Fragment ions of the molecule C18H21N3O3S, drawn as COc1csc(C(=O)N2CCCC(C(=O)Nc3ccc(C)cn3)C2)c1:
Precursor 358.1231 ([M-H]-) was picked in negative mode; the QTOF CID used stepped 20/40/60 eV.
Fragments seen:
**low abundance (<5%)** 189.107
**less abundant (5-30%)** 113.007 [C5H5OS-], 189.103 [C11H13N2O-]
**abundant (>30%)** 97.984, 107.062 [C6H7N2-], 358.124 [C18H20N3O3S-]
CCS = 185.5
